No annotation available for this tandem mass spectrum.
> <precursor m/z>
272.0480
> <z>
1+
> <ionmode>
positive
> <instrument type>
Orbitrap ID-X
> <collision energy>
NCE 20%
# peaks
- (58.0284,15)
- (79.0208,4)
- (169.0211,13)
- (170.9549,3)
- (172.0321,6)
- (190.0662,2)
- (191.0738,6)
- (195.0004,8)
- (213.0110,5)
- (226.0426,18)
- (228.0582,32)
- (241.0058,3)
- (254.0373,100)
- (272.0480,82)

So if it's [M+H]+, the molecule itself is 272.0480 - 1.0073 = 271.0407 Da.
Mass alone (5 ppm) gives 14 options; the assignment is C12H11ClFNO3, error -1.6 ppm, RDBE 7.
Fragment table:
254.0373 C12H10ClFNO2+, loss of water (H2O)
228.0582 C11H12ClFNO+, loss of carbon dioxide (CO2)
226.0426 C11H10ClFNO+, loss of formic acid (or H2O + CO) (CH2O2)
213.0110 C10H7ClFO2+, loss of C2H5NO
195.0004 C10H5ClFO+, loss of C2H7NO2
191.0738 C11H10FNO+, loss of CH2ClO2
172.0321 C8H8ClFN+, loss of C4H4O3
169.0211 C9H7ClF+, loss of C3H5NO3
58.0284 C2H4NO+, loss of C10H8ClFO2
Interpreted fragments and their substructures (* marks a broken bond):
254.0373 *C(=O)C1CC(=O)N(C)C1c1ccc(Cl)c(F)c1
228.0582 *C1CC(=O)N(C)C1c1ccc(Cl)c(F)c1
226.0426 *C1CC(=O)N(C)C1c1ccc(Cl)c(F)c1
213.0110 *CC(C(=O)O)C(*)c1ccc(Cl)c(F)c1
Note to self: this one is CN1C(=O)CC(C(=O)O)C1c1ccc(Cl)c(F)c1, C12H11ClFNO3.
